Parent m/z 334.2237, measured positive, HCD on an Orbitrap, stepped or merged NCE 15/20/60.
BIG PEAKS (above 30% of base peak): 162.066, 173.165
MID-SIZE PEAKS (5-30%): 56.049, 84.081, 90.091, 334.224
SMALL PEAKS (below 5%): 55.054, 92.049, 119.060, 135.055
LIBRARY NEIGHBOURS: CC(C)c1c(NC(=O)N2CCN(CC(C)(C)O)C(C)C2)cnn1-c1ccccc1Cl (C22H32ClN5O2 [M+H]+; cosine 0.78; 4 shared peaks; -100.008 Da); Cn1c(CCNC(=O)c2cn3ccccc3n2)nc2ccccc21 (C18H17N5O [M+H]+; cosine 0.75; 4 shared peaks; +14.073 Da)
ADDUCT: [M+H]+
CANDIDATE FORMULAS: C17H27N5O2 (-0.2 ppm), C17H35NOS2 (+1.3 ppm), C12H28ClN9 (+2.4 ppm), C12H27F4N5O (+3.8 ppm), C16H31NO6 (+3.9 ppm); 6 CHNOPSFCl formulas within 5 ppm
FORMULA: C17H27N5O2
SMILES: CN(CCCO)C1CCN(C(=O)Nc2ccc(C3CC3)nn2)CC1
